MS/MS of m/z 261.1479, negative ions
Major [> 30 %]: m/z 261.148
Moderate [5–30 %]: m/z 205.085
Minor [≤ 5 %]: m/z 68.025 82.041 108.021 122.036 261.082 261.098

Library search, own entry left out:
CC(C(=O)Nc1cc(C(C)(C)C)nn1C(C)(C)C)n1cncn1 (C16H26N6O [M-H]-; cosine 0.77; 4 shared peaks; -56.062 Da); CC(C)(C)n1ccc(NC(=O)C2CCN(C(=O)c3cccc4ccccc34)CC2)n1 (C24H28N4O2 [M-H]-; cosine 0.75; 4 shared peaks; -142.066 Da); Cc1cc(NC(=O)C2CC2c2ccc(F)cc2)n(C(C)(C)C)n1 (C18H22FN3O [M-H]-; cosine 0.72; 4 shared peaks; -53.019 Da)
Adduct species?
[M-H]-
Formula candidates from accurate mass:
C9H19FN6O2 (-0.7 ppm), C10H23N4O2P (-2.6 ppm), C14H21F3O (+2.8 ppm), C11H23ClN4O (-3.3 ppm), C12H18N6O (+3.7 ppm)
Elemental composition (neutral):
C12H18N6O
Write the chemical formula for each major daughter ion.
205.085 C8H9N6O-
Losses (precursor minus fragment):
C4H8 (butene) to 205.085
Groups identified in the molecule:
amide, pyrazole
Structure, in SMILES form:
Cc1cc(NC(=O)Cn2cncn2)n(C(C)(C)C)n1
Instrument:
Orbitrap ID-X
Energy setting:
NCE 20%
